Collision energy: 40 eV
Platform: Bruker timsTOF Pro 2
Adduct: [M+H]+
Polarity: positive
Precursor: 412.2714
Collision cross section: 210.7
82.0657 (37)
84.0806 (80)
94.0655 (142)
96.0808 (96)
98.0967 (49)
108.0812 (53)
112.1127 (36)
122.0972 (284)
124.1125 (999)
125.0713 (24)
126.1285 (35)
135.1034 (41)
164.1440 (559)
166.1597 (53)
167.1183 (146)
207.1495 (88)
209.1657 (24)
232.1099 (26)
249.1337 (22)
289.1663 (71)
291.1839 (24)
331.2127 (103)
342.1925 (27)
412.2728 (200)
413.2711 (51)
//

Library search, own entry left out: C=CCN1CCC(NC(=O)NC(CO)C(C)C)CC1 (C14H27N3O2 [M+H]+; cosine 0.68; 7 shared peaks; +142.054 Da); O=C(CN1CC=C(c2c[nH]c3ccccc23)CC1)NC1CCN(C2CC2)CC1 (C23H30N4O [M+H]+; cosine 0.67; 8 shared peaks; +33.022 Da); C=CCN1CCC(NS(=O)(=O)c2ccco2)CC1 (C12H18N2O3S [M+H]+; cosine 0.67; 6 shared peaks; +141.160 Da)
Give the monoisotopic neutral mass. 411.2634
Which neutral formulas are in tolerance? C23H33N5O2 (+1.7 ppm), C15H38ClN9S (-4.4 ppm), C19H39ClFN3O3 (-5.5 ppm), C20H34F5N3 (-7.7 ppm); 36 CHNOPSFCl formulas within 10 ppm
Provide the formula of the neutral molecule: C23H33N5O2
Top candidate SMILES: CC1CN(C2CC2)CC1NC(=O)c1cccc(C(=O)NC2CN(C3CC3)CC2C)n1
